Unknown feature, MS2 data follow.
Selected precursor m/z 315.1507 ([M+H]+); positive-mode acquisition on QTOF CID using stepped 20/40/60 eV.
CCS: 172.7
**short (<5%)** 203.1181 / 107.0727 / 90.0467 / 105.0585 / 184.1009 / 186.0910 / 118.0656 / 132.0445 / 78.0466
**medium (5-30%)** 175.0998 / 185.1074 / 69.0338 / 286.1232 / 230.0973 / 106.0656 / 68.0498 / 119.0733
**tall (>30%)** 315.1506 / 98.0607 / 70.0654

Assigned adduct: [M+H]+. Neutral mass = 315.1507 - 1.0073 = 314.1434 Da.
39 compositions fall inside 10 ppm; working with C18H19FN2O2 (+1.2 ppm; RDBE 10).
Product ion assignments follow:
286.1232 C17H17FNO2+, loss of CH3N
230.0973 C14H13FNO+, loss of C4H7NO
185.1074 C12H13N2+, loss of C6H7FO2
106.0656 C7H8N+, loss of C11H12FNO2
98.0607 C5H8NO+, loss of C13H12FNO
70.0654 C4H8N+, loss of C14H12FNO2; pyrrolinium (proline/pyrrolidine immonium)
69.0338 C4H5O+, loss of C14H15FN2O
Annotated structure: N-{3-[(3-fluorophenoxy)methyl]phenyl}pyrrolidine-3-carboxamide (C18H19FN2O2), C1CNCC1C(=O)Nc1cccc(COc2cccc(F)c2)c1
